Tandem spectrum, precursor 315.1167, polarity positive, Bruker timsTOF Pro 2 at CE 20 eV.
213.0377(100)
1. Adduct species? [M+H]+
2. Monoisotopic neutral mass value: 314.1089
3. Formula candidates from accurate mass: C12H21F2O5P (-0.1 ppm), C8H20FN6O2PS (+1.3 ppm), C17H18N2O2S (+1.7 ppm), C14H16F6O (-3.5 ppm); 53 CHNOPSFCl formulas within 10 ppm
4. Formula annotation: C17H18N2O2S
5. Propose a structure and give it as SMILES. NC(=O)CCCNC(=O)c1ccccc1Sc1ccccc1
